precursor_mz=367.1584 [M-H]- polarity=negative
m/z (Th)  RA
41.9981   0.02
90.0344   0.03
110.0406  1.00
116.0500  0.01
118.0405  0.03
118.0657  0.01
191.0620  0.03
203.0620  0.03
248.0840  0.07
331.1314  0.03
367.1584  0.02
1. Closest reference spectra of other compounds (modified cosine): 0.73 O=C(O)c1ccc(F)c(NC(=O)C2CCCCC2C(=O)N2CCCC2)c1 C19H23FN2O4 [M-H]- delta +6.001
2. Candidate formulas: C20H21FN4O2 (+2.2 ppm), C12H20N10O4 (-3.3 ppm), C15H22ClFN8 (+4.6 ppm); 36 CHNOPSFCl formulas within 5 ppm
3. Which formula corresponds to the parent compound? C20H21FN4O2
4. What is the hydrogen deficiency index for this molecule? 12
5. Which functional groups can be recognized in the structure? urea; benzene ring; pyrrolidine; aryl fluoride
6. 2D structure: O=C(Nc1ccc(F)cc1)NC1CCN(C(=O)N2CCc3ccccc32)C1
7. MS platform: Orbitrap ID-X
8. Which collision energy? stepped or merged NCE 20/30/60
